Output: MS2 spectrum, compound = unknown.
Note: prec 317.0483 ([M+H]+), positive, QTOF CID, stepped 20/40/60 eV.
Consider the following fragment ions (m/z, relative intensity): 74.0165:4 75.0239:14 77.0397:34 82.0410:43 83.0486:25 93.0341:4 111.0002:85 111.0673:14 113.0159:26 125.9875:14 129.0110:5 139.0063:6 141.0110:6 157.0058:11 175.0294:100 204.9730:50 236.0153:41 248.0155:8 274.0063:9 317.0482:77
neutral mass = 316.0397
diagnostic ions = 77.0397 = phenyl
formula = C11H13ClN4O3S
rdbe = 7
smiles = c1(S(=O)(=O)N(C)Cc2nnc[nH]2)cc(Cl)ccc1OC
